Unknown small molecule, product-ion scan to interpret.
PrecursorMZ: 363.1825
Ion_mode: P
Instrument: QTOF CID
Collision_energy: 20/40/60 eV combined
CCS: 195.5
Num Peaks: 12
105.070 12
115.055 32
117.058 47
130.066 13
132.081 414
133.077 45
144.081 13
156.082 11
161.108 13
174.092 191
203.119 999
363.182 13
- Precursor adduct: [M+H]+
- Top-ranked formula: C21H22N4O2
- Best-matching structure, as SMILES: CC(=O)Nc1cccc2c1CCN(Cc1nc(-c3cccc(C)c3)no1)C2
